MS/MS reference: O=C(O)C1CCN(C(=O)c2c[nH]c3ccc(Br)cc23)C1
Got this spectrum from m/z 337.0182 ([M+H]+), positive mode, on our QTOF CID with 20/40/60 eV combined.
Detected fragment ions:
98.060:7[C5H8NO+] 115.042:10[C8H5N+] 116.071:21[C5H10NO2+] 143.037:17[C9H5NO+] 193.960:13[C8H5BrN+] 221.955:100[C9H5BrNO+] 337.019:21[C14H14BrN2O3+]
